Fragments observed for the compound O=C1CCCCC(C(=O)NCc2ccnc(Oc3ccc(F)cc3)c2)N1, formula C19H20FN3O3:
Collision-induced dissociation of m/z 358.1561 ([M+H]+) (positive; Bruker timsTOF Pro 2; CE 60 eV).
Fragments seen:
mass <- c(190.067, 174.072, 217.078, 84.081, 67.055, 78.034, 105.045, 203.074, 219.094, 95.052, 108.068, 80.050)
rel_int <- c(100, 83, 80, 49, 45, 38, 35, 31, 21, 19, 18, 16)
ann <- c("C11H9FNO+", "C11H9FN+", "C12H10FN2O+", "C5H10N+", "C5H7+", "C5H4N+", "C6H5N2+", "C12H10FNO+", "C12H12FN2O+", NA, "C6H8N2+", "C5H6N+")
Ion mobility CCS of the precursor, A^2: 184.5
